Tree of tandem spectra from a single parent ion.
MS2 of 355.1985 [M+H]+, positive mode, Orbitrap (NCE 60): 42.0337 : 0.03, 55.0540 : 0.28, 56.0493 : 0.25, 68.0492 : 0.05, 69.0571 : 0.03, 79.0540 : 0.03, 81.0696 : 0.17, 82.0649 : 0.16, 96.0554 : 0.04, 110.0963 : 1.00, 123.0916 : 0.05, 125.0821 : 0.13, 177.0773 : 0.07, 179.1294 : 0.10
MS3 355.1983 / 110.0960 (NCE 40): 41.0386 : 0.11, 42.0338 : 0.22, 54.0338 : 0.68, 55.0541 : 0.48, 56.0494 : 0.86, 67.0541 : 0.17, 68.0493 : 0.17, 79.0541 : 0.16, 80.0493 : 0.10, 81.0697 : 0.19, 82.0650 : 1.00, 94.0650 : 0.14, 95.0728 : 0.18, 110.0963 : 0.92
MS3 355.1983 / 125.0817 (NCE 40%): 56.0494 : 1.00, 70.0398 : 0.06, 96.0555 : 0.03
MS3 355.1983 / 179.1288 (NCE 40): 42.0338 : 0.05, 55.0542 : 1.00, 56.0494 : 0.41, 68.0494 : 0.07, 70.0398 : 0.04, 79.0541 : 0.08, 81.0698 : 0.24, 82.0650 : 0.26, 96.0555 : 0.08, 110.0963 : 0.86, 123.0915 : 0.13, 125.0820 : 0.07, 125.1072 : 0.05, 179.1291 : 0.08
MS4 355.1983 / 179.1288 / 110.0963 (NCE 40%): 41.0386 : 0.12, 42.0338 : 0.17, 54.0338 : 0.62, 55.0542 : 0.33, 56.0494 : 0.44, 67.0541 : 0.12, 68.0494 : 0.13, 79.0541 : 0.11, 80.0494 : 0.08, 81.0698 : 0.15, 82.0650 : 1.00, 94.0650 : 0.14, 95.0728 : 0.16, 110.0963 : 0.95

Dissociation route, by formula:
C17H23N8O+, minus C10H11N7O gives C7H12N+
C17H23N8O+, minus C12H14N4O gives C5H9N4+
C17H23N8O+, minus C8H8N4O gives C9H15N4+, minus C2H3N3 gives C7H12N+
1. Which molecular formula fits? C17H22N8O
2. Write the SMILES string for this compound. Cn1cc(-c2cnc(OC3CCN(CCn4nccn4)CC3)nc2)cn1
3. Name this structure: 5-(1-methyl-1H-pyrazol-4-yl)-2-({1-[2-(2H-1,2,3-triazol-2-yl)ethyl]piperidin-4-yl}oxy)pyrimidine
